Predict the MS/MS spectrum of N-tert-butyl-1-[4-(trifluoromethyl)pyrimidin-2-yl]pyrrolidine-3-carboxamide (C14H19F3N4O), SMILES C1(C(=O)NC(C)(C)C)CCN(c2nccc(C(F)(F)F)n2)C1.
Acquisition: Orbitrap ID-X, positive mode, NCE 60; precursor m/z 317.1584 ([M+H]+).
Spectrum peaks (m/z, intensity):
Dominant, above 30% of base peak: 216.074 [C9H9F3N3+], 226.058 [C10H7F3N3+], 244.069 [C10H9F3N3O+]
Intermediate, 5-30%: 57.070 [C4H9+], 176.043 [C6H5F3N3+], 196.068 [C9H8F2N3+], 214.059 [C9H7F3N3+]
Minor, below 5%: 96.044 [C5H6NO+], 165.027, 187.047 [C8H6F3N2+], 192.038, 199.047 [C9H6F3N2+], 201.050
